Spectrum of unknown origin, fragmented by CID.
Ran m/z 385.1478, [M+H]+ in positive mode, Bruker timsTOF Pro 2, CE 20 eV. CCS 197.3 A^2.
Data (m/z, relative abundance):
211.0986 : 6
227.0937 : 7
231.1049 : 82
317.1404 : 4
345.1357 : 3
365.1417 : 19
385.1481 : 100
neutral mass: 384.1398
neutral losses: FH (hydrogen fluoride) to 365.1417
formula: C20H18F2N4O2
groups: amide; benzene ring
smiles: O=C(Cc1ccccc1OC(F)F)Nc1cccc(-c2nc(C3CC3)n[nH]2)c1
name: N-[3-(3-cyclopropyl-1H-1,2,4-triazol-5-yl)phenyl]-2-[2-(difluoromethoxy)phenyl]acetamide
